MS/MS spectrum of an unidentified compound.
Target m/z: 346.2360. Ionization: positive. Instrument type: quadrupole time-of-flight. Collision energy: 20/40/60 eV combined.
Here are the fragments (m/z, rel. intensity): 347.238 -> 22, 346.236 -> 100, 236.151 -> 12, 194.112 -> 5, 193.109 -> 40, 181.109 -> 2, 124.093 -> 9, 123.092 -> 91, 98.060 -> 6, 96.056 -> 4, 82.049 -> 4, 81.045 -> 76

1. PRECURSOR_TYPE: [M+H]+
2. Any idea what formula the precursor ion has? C17H28N7O+
3. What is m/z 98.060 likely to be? C5H8NO+
4. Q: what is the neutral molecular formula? C17H27N7O
5. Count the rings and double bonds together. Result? 8
6. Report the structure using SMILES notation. C(=O)(C(C)n1cncn1)N1CCCN(Cc2nccn2C(C)C)CC1
